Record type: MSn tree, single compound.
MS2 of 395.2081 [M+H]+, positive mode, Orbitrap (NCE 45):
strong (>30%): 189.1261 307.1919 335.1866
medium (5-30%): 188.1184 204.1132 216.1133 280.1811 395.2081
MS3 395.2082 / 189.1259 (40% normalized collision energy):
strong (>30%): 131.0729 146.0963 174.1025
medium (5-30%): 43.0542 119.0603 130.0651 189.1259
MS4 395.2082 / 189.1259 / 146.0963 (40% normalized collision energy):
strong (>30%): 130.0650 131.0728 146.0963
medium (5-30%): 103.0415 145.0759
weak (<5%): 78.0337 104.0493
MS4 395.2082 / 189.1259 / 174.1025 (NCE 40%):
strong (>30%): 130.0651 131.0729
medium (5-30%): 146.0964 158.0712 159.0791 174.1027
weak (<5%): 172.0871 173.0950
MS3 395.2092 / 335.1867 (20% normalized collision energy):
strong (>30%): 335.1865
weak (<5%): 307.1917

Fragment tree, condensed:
C22H27N4O3+, minus C11H12NO3 gives C11H15N3+, minus CH3N2 gives C10H12N+
C22H27N4O3+, minus C11H12NO3 gives C11H15N3+, minus CH3 gives C10H12N3+
C22H27N4O3+, minus C2H4O2 gives C20H23N4O+
FORMULA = C22H26N4O3
SMILES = COC(=O)C(Cc1ccccc1)NC(=O)c1cc(C(C)C)nc2c1c(C)nn2C
NAME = EiM08-20278
